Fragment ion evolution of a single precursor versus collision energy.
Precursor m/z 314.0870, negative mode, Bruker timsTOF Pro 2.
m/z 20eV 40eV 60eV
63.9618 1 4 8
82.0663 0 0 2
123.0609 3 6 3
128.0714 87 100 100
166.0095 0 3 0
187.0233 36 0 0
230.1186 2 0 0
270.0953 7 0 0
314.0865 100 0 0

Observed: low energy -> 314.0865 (C14H17FNO4S-) base peak; high energy -> 128.0714 (C6H10NO2-) base peak.
- Ionized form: [M-H]-
- Note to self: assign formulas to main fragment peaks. 187.0233 C8H8FO2S-, 128.0714 C6H10NO2-
- Anyone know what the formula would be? C14H18FNO4S
- What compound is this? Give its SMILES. C1CCCN(S(=O)(=O)Cc2ccc(C)cc2F)C1C(=O)O
